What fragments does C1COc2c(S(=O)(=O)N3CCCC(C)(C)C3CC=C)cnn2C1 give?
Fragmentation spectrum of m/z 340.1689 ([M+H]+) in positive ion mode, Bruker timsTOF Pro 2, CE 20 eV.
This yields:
95.086[0.05] "C7H11+";137.133[0.12] "C10H17+";187.018[0.52];204.044[0.05] "C6H10N3O3S+";216.044[0.16];234.161[0.05];298.122[0.16] "C13H20N3O3S+";340.170[1.00] "C16H26N3O3S+".
CCS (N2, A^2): 179.2
